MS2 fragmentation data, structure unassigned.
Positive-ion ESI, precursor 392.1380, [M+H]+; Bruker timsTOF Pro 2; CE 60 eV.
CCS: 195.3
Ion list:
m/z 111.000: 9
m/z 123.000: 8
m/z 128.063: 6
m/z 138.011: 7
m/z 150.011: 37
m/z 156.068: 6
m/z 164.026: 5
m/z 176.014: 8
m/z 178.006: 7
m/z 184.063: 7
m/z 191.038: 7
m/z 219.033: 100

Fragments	219.033 C11H8ClN2O+; 191.038 C10H8ClN2+; 156.068 C10H8N2+; 111.000 C6H4Cl+
Formula	C19H22ClN3O4
Groups	carboxylic acid, amide, benzene ring, pyrazole, aryl chloride
Smiles	C1COCCC1N(CCC(=O)O)C(=O)c1cn(-c2ccc(Cl)cc2)nc1C
Name	3-{1-[1-(4-chlorophenyl)-3-methyl-1H-pyrazol-4-yl]-N-(oxan-4-yl)formamido}propanoic acid
